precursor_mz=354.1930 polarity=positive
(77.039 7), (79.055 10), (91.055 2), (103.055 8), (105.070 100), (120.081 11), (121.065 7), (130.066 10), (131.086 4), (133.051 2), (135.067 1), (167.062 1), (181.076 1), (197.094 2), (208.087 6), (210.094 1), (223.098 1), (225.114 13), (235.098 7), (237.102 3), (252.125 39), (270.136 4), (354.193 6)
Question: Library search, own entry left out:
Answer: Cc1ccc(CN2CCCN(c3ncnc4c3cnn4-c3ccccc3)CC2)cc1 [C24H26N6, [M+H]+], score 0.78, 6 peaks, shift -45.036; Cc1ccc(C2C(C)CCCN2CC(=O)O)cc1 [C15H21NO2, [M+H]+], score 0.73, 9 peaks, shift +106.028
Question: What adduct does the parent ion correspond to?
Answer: [M+H]+
Question: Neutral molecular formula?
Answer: C19H23N5O2
Question: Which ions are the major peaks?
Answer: 252.125 C14H14N5+; 120.081 C8H10N+; 105.070 C8H9+
Question: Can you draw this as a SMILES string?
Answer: Cn1cc2c(NCc3cccc(COC4CCOCC4)c3)ncnc2n1
Question: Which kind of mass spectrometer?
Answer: Bruker timsTOF Pro 2
Question: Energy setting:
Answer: 40 eV
Question: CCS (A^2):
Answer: 181.2
